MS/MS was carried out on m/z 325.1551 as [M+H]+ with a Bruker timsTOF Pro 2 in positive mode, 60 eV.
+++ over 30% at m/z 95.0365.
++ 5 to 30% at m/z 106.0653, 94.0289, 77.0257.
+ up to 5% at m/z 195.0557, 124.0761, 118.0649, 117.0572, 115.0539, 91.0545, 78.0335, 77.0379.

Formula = C19H20N2O3
Smiles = C1CC(Oc2cc(C(=O)N(CC=C)c3ccccc3)ccn2)CO1
Name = 2-(oxolan-3-yloxy)-N-phenyl-N-(prop-2-en-1-yl)pyridine-4-carboxamide
